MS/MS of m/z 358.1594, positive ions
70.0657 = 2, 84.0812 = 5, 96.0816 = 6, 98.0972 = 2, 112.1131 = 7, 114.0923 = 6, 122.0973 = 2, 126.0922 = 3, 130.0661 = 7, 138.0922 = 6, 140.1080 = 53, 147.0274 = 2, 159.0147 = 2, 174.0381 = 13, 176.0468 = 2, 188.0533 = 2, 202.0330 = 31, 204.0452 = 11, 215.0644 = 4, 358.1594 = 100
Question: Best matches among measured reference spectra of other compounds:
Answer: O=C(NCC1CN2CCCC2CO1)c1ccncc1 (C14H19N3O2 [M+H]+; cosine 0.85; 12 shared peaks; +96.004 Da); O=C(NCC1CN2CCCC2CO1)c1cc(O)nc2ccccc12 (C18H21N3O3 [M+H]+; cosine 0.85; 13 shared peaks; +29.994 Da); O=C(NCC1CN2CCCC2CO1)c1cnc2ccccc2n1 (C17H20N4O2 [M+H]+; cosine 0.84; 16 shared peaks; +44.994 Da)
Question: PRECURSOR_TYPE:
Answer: [M+H]+
Question: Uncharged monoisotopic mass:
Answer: 357.1511
Question: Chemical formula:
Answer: C19H23N3O2S
Question: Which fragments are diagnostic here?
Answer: 70.0657 = pyrrolinium (proline/pyrrolidine immonium)
Question: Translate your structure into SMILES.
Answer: Cc1ccc(-c2nc(C(=O)NCC3CN4CCCC4CO3)cs2)cc1
Question: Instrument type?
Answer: Bruker timsTOF Pro 2
Question: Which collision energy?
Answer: stepped 20/40/60 eV
Question: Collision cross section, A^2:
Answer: 191.6
